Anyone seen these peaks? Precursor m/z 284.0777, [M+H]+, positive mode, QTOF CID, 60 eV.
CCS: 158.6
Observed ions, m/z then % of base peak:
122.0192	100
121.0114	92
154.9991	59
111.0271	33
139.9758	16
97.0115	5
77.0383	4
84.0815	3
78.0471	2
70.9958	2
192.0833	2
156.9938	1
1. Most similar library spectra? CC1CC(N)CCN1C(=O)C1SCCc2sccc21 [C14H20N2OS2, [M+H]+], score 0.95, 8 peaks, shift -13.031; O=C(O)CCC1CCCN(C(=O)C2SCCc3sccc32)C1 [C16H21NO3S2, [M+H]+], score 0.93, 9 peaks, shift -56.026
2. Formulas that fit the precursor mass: C13H17NO2S2 (+1.2 ppm), C10H18FNO3S2 (-2.8 ppm), C10H15F2NO4S (+5.1 ppm), C7H14ClN5O5 (+7.3 ppm); 32 CHNOPSFCl formulas within 10 ppm
3. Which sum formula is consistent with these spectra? C13H17NO2S2
4. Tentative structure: O=C(C1SCCc2sccc21)N1CCCC(O)C1
